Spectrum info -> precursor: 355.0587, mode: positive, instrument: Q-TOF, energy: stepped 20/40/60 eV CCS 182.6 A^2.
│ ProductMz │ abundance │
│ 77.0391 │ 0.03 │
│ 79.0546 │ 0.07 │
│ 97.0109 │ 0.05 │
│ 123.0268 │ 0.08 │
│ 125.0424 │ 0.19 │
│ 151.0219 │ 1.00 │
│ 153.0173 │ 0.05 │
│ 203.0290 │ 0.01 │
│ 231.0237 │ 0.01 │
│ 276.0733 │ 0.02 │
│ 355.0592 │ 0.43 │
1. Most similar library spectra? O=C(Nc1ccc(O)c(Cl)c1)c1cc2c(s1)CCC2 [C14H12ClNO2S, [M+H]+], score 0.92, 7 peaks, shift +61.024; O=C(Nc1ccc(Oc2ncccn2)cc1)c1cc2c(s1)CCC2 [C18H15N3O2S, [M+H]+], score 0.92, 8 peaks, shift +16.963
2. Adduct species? [M+H]+
3. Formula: C15H15FN2O3S2
4. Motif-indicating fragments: 77.0391 = phenyl
5. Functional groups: amide; aniline nitrogen; sulfonamide; benzene ring; thiophene; aryl fluoride
6. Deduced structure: CS(=O)(=O)Nc1cc(NC(=O)c2cc3c(s2)CCC3)ccc1F
